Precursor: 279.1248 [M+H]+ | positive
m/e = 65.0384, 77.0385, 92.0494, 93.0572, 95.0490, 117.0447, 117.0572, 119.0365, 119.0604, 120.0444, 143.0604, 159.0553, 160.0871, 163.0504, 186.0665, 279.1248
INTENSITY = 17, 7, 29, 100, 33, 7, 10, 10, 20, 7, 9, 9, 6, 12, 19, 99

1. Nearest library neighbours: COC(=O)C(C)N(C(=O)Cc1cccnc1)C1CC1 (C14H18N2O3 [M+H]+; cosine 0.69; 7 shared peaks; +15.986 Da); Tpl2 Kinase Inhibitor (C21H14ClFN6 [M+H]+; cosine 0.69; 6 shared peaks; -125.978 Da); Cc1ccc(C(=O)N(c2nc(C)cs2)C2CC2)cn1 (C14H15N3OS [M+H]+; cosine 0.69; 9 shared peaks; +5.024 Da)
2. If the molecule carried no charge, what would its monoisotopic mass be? 278.1168
3. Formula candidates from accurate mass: C13H15FN4O2 (-1.4 ppm), C16H14N4O (+2.7 ppm), C12H19FO6 (+3.4 ppm), C15H19ClN2O (-3.8 ppm); 12 CHNOPSFCl formulas within 5 ppm
4. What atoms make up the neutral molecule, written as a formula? C16H14N4O
5. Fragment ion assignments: 186.0665 C10H8N3O+, 159.0553 C9H7N2O+, 143.0604 C9H7N2+, 119.0604 C7H7N2+, 119.0365 C7H5NO+, 117.0572 C8H7N+, 93.0572 C6H7N+, 92.0494 C6H6N+
6. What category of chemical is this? Carboxylic acids and derivatives / Amino acids, peptides, and analogues
7. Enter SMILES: CC1=NN(c2ccccc2)C(=O)C1N=Nc1ccccc1
8. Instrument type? Orbitrap ID-X
9. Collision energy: merged NCE 20/30/60
